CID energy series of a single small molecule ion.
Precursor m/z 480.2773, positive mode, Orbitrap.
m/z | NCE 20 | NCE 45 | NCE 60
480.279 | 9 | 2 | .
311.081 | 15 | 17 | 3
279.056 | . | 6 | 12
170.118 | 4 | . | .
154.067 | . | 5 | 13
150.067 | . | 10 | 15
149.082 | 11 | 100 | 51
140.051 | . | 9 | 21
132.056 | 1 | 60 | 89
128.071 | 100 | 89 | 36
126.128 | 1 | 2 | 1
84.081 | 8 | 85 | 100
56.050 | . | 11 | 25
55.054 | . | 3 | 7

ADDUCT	[M+H]+
FRAGMENTS	154.067 C8H9FNO+; 149.082 C7H9N4+; 140.051 C7H7FNO+; 132.056 C7H6N3+; 84.081 C5H10N+; 56.050 C3H6N+
FORMULA	C27H34FN5O2
SMILES	CN1C(=O)C(F)=CC2(C)C3CCC4(C)C(C(=O)NCc5nc6ncccc6[nH]5)CCC4C3CCC12
